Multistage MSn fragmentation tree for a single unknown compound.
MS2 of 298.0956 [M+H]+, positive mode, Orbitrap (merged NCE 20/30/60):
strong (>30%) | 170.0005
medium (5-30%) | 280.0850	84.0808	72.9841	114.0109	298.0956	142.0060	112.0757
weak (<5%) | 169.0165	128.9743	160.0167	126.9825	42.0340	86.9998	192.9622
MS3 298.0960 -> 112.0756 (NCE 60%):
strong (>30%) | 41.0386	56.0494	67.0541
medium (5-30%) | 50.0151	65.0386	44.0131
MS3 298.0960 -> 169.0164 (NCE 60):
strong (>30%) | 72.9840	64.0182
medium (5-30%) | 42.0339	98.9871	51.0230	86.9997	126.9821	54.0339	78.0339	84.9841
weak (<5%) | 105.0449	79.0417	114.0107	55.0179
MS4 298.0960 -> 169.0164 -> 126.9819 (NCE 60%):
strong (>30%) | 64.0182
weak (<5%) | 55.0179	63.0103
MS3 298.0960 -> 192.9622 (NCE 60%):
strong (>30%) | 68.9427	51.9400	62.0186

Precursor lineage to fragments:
C13H17ClN3O3+ -(C7H7ClN2O2)-> C6H10NO+
C13H17ClN3O3+ -(C6H11NO2)-> C7H6ClN2O+ -(C2H4N)-> C5H2ClNO+
Question: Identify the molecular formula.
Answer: C13H16ClN3O3
Question: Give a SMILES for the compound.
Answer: COc1ncc(C(=O)NC2CCCCNC2=O)cc1Cl
Question: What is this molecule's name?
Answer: 5-chloro-6-methoxy-N-(2-oxoazepan-3-yl)pyridine-3-carboxamide
